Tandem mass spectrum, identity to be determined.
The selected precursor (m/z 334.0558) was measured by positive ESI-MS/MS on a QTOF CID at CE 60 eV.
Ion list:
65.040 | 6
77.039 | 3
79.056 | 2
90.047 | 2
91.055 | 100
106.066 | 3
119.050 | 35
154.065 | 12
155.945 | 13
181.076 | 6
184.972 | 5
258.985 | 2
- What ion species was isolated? [M+H]+
- Neutral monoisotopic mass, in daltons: 333.0477
- Annotated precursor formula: C15H17BrN3O+
- Base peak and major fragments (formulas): 155.945 C5H3BrN+; 119.050 C8H7O+; 91.055 C7H7+
- Any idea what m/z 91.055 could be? C7H7+
- Lost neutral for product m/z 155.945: C10H14N2O
- Key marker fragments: 91.055 = benzyl/tropylium, 77.039 = phenyl
- Formula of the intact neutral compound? C15H16BrN3O
- Sum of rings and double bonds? 9
- Structural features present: amide; aniline nitrogen; benzene ring; pyridine; aryl bromide
- Name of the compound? 3-{[(3-bromopyridin-2-yl)amino]methyl}-N-ethylbenzamide
- Structure, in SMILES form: CCNC(=O)c1cccc(CNc2ncccc2Br)c1
